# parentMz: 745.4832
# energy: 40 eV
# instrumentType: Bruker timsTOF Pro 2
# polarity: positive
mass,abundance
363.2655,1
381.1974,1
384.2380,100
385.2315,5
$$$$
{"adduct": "[2M+Na]+", "neutral_mass": "361.2478", "formula": "C19H31N5O2", "fragments": "384.2380 C19H31N5NaO2+"}
